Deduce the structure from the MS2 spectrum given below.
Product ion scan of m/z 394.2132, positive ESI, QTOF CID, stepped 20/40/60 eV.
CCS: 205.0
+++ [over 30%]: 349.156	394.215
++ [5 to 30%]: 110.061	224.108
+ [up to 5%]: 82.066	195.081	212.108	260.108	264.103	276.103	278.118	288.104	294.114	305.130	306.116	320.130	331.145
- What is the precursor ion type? [M+H]+
- What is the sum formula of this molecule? C23H27N3O3
- Enter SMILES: CN(C)CCN1CC(C(=O)Nc2cccc(-c3ccc4c(c3)CCO4)c2)CC1=O
